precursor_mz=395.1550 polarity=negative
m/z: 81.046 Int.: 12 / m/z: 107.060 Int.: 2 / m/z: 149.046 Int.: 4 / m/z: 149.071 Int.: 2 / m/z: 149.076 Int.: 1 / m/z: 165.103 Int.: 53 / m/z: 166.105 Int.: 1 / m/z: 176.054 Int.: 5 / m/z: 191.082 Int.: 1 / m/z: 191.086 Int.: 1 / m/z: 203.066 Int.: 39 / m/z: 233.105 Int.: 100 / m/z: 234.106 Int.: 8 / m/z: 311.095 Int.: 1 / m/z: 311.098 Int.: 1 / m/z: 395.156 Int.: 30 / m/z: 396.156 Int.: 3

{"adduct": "[M-H]-", "neutral_mass": "396.1620", "formula": "C21H24N4O2S", "precursor_ion": "C21H23N4O2S-", "rdbe": "12", "smiles": "Cc1ccc(-c2nc(NC(=O)c3cnn(C4CCOCC4)c3C)sc2C)cc1", "instrument": "Bruker timsTOF Pro 2", "collision_energy": "40 eV", "ccs": "213.2"}
